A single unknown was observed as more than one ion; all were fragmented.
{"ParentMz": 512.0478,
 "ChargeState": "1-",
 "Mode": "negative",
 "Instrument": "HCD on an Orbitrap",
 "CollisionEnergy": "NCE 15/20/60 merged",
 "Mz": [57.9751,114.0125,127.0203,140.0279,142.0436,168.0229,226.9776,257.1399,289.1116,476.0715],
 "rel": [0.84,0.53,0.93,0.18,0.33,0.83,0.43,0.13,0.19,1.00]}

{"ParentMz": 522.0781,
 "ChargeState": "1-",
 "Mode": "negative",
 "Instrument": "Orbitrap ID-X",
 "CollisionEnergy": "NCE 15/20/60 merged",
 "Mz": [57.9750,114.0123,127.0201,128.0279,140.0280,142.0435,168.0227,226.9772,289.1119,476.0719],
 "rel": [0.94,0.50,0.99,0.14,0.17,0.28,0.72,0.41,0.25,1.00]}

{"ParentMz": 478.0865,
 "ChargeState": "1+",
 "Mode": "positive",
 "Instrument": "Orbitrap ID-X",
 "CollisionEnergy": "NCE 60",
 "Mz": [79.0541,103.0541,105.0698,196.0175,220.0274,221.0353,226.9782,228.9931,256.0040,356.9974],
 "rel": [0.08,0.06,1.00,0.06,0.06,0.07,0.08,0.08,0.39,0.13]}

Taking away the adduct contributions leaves 477.0784 from 512.0478 as [M+Cl]-, 477.0799 from 522.0781 as [M+HCOO]-, 477.0792 from 478.0865 as [M+H]+.
FORMULA	C21H21Cl2N5O2S
FRAGMENTS	from the [M+HCOO]- precursor, 476.0719 C21H20Cl2N5O2S-, 168.0227 C8H7ClNO-, 142.0435 C7H9ClN-, 128.0279 C6H7ClN-, 57.9750 CNS-
SMILES	CC(NC(=O)CSc1nnc(CC(=O)Nc2ccc(Cl)c(Cl)c2)n1C)c1ccccc1
